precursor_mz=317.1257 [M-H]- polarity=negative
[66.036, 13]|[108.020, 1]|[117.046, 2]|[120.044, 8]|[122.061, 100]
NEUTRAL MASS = 318.1328
FORMULA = C15H18N4O4
FRAGMENTS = 122.061 C7H8NO-; 120.044 C7H6NO-; 66.036 C4H4N-
SMILES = CC(C)(C(=O)O)n1ccc(NC(=O)c2noc3c2CCCC3)n1
INSTRUMENT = Bruker timsTOF Pro 2
COLLISION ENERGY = 60 eV
CCS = 186.3
